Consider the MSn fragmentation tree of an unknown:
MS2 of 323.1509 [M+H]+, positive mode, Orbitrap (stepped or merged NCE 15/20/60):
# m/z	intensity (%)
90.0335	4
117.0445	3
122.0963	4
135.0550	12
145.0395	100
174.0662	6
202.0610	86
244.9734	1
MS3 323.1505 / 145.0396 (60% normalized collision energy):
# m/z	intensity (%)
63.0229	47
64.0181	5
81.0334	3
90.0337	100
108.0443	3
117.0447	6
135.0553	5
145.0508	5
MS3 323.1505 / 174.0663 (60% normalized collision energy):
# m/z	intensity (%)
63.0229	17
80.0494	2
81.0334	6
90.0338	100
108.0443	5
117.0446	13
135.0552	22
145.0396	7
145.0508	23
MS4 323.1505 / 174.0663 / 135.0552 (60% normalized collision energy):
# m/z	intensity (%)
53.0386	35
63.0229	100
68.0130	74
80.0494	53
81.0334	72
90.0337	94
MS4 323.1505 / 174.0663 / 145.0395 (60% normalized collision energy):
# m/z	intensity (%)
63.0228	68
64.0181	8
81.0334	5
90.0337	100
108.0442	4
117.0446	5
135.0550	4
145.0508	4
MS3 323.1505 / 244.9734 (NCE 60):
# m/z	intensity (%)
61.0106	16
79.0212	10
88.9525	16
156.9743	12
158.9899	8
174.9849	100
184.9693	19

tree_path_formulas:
C18H19N4O2+, minus C10H14N2O gives C8H5N2O+
C18H19N4O2+, minus C9H11NO gives C9H8N3O+, minus C2HN gives C7H7N2O+
C18H19N4O2+, minus C9H11NO gives C9H8N3O+, minus CH3N gives C8H5N2O+
Which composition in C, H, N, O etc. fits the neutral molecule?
C18H18N4O2
Report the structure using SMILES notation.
[nH]1ncc2cc(C(=O)NCC(=O)Nc3c(C)cccc3C)ccc12
What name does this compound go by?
N-(2,6-dimethylphenyl)-2-[(1H-indazol-5-yl)formamido]acetamide
